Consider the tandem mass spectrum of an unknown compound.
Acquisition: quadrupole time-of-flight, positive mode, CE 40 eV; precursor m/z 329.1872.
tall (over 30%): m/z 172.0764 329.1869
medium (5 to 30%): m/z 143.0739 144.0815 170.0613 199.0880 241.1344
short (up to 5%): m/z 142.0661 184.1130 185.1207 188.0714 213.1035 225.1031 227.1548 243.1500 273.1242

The [M+H]+ assignment implies a neutral mass of 329.1872 - 1.0073 = 328.1799 Da.
Filtering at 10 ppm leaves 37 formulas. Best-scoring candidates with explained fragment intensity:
C19H24N2O3 +3.8 ppm, 100%
C17H21FN6 -3.8 ppm, 79%
C9H22F2N8O3 +5.0 ppm, 86%
With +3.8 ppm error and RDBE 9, C19H24N2O3 fits the fragments better than the alternatives.
Main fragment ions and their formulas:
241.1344 C15H17N2O+, loss of C4H8O2
199.0880 C12H11N2O+, loss of C7H14O2
172.0764 C11H10NO+, loss of C8H15NO2
170.0613 C11H8NO+, loss of C8H17NO2
144.0815 C10H10N+, loss of C9H15NO3
143.0739 C10H9N+, loss of C9H16NO3
This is 6-[6-(methoxymethyl)-2,2-dimethylmorpholine-4-carbonyl]-2-methylquinoline (C19H24N2O3): COCC1CN(C(=O)c2ccc3nc(C)ccc3c2)CC(C)(C)O1
